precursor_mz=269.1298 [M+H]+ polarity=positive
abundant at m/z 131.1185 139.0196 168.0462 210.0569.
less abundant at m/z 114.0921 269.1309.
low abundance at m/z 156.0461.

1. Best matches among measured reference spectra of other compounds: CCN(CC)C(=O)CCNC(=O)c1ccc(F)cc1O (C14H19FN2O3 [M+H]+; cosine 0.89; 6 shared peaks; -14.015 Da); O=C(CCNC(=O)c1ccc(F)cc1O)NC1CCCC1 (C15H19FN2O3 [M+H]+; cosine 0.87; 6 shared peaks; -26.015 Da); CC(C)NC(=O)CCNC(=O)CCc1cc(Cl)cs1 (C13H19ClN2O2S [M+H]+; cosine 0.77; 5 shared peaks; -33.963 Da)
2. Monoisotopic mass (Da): 268.1223
3. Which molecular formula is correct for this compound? C13H17FN2O3
4. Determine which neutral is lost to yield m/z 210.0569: C3H9N
5. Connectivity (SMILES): C(=O)(CCNC(=O)c1c(O)cccc1F)NCCC
6. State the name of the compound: 3-[(2-fluoro-6-hydroxyphenyl)formamido]-N-propylpropanamide
7. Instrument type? Bruker timsTOF Pro 2
8. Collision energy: 20 eV
9. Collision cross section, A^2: 162.3
